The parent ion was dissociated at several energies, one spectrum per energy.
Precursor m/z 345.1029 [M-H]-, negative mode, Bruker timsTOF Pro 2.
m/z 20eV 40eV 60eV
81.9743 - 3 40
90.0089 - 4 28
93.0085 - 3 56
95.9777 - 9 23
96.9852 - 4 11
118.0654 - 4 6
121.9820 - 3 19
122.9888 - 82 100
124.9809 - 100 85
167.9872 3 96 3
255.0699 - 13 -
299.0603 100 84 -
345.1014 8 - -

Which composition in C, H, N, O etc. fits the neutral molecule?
C16H18N4O3S
Annotation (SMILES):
CCOC(=O)Nc1scnc1C(=O)NCC1(c2ccncc2)CC1
